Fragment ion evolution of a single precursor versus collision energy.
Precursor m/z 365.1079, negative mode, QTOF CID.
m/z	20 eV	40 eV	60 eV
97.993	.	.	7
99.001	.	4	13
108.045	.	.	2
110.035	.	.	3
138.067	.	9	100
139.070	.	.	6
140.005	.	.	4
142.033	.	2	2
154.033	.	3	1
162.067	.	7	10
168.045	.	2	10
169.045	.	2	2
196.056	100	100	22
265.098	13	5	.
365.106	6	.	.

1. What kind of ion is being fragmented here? [M-H]-
2. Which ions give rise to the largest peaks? 265.098 C16H13N2O2-, 196.056 C8H10N3OS-, 99.001 C3H3N2S-
3. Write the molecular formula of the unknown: C19H18N4O2S
4. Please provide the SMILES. O=C(Nc1nccs1)C1CCCN1C(=O)Cc1cnc2ccccc2c1
